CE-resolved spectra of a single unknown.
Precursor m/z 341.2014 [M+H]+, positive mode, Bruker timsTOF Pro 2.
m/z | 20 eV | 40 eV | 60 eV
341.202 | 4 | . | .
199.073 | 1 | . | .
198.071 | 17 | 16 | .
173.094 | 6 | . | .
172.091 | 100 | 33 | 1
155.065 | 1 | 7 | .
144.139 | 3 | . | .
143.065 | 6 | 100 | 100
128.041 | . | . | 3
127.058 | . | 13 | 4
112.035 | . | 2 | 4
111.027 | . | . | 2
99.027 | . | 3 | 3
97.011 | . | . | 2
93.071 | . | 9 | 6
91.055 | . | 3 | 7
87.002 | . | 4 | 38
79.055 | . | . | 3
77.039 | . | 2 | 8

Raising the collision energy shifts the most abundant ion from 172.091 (C7H14N3S+) to 143.065 (C6H11N2S+).
Formula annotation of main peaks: 198.071 C8H12N3OS+, 172.091 C7H14N3S+, 143.065 C6H11N2S+, 87.002 C2H3N2S+
Molecular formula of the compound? C16H28N4O2S
Proposed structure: CC1CC(CNC(=O)NCc2nnc(C(C)(C)C)s2)CC(C)O1
Molecule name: 3-[(5-tert-butyl-1,3,4-thiadiazol-2-yl)methyl]-1-[(2,6-dimethyloxan-4-yl)methyl]urea
